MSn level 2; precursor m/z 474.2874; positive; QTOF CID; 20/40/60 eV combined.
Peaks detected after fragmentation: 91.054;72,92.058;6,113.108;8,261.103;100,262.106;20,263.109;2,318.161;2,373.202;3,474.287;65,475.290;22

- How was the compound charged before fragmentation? [M+H]+
- Neutral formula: C28H35N5O2
- SMILES: CC(C)(C)NC(=O)CN1CCCN(C(=O)c2cn(Cc3ccccc3)nc2-c2ccccc2)CC1
- Compound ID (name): 2-[4-(1-benzyl-3-phenyl-1H-pyrazole-4-carbonyl)-1,4-diazepan-1-yl]-N-tert-butylacetamide
